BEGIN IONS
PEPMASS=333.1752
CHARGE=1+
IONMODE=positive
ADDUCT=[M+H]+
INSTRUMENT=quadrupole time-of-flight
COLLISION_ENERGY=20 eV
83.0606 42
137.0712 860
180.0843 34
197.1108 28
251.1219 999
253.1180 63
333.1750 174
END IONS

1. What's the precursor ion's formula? C17H25N4OS+
2. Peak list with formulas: 251.1219 C13H19N2OS+; 180.0843 C10H14NS+; 137.0712 C7H9N2O+; 83.0606 C4H7N2+
3. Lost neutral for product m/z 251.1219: C4H6N2
4. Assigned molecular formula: C17H24N4OS
5. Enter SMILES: Cc1cnn(CCC(=O)N2CCCC(c3nc(C)c(C)s3)C2)c1
